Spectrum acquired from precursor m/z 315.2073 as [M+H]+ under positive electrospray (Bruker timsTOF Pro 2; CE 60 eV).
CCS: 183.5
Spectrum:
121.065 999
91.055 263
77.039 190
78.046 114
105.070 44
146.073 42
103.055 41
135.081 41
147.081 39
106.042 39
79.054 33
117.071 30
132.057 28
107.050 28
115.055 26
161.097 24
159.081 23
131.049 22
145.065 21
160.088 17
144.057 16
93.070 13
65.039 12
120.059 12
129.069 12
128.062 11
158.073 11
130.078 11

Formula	C19H26N2O2
Name	3-{4-[2-(4-methoxyphenyl)ethyl]piperidin-1-yl}-2,2-dimethyl-3-oxopropanenitrile
Smiles	COc1ccc(CCC2CCN(C(=O)C(C)(C)C#N)CC2)cc1
